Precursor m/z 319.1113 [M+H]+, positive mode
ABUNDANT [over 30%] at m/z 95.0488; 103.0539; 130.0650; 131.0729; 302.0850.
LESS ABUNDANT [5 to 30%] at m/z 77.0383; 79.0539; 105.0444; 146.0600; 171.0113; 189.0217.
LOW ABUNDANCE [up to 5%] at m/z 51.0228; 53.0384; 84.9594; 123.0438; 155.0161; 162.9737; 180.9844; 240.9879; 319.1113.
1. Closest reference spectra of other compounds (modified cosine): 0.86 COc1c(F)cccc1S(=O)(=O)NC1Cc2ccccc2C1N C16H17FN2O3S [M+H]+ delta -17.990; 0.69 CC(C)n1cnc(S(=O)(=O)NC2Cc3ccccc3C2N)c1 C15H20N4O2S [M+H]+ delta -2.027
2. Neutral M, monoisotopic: 318.1038
3. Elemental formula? C16H18N2O3S
4. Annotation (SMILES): S(=O)(=O)(NC1Cc2ccccc2C1N)c1ccccc1OC
5. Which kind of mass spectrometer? Orbitrap ID-X
6. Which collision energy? merged NCE 15/20/60
